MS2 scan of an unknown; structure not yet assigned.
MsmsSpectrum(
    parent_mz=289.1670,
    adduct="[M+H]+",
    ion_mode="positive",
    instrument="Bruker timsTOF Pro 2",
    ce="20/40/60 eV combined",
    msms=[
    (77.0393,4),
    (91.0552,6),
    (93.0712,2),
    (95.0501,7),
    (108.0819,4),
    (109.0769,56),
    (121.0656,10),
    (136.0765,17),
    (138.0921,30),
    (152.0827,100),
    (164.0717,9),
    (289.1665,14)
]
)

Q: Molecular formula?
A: C15H20N4O2
Q: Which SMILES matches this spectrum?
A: Cn1ccc(CCNC(=O)N2CCCc3occc3C2)n1
